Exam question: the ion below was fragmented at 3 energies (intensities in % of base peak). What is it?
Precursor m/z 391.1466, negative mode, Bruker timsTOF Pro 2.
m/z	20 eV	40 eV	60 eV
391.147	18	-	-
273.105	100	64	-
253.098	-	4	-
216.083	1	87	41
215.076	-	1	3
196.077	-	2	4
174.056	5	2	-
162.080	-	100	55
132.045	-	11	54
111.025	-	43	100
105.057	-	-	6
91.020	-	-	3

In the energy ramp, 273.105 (C15H14FN2O2-) starts as the base peak and 111.025 (C6H4FO-) ends as it.
Q: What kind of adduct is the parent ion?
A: [M-H]-
Q: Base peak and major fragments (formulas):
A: 273.105 C15H14FN2O2-; 216.083 C13H11FNO-; 162.080 C9H10N2O-; 132.045 C8H6NO-; 111.025 C6H4FO-
Q: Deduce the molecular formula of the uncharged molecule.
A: C23H21FN2O3
Q: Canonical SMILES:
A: c1ccc(CC(=O)NCC(=O)Nc2cccc(COc3cccc(F)c3)c2)cc1
